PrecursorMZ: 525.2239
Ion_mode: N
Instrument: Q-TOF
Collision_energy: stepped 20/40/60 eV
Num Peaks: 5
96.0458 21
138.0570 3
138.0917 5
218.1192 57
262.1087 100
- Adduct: [2M-H]-
- What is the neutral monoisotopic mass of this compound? 263.1158
- Elemental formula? C14H17NO4
- What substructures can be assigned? carboxylic acid; amide; furan
- Connectivity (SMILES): O=C(CC1=CCCCC1)NCc1ccc(C(=O)O)o1
